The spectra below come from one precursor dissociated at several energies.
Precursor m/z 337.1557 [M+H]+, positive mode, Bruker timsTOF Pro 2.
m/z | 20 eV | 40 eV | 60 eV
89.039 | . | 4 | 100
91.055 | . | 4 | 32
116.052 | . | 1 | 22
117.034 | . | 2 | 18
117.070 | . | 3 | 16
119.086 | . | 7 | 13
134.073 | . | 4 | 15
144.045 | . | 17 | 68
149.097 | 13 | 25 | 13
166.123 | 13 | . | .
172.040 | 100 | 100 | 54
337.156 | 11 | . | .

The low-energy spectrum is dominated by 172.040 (C10H6NO2+), the high-energy spectrum by 89.039 (C7H5+).
Question: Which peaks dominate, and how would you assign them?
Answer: 172.040 C10H6NO2+, 166.123 C10H16NO+, 149.097 C10H13O+, 144.045 C9H6NO+, 134.073 C9H10O+, 119.086 C9H11+, 117.070 C9H9+, 117.034 C8H5O+
Question: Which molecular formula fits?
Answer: C20H20N2O3
Question: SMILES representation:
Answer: COc1cc(CCNC(=O)c2c[nH]c(=O)c3ccccc23)ccc1C
